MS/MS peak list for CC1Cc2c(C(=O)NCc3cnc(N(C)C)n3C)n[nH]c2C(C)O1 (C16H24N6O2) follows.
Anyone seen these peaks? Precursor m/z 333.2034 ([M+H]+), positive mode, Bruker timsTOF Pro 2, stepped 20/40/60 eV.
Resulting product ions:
Major	138.1035 [C7H12N3+]	333.2035 [C16H25N6O2+]
Moderate	126.1032 [C6H12N3+]	139.1020	155.1298 [C7H15N4+]
Minor	95.0607 [C5H7N2+]	111.0795	124.0876 [C6H10N3+]	135.0562 [C7H7N2O+]	179.0824 [C9H11N2O2+]	181.1094 [C8H13N4O+]
Collision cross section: 188.3
